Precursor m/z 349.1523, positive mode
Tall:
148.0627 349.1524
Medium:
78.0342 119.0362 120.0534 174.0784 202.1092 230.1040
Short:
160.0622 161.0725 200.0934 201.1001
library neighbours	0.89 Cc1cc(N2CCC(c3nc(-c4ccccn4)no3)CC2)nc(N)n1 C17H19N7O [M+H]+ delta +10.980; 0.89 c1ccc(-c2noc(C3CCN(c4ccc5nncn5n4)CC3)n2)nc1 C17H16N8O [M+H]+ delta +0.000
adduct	[M+H]+
formula	C17H16N8O
fragments	202.1092 C10H12N5+, 174.0784 C8H8N5+, 148.0627 C6H6N5+
rdbe	14
smiles	c1ccc(-c2noc(C3CCN(c4ncnc5[nH]ncc45)CC3)n2)nc1
instrument	Bruker timsTOF Pro 2
collision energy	20/40/60 eV combined
ccs	174.1
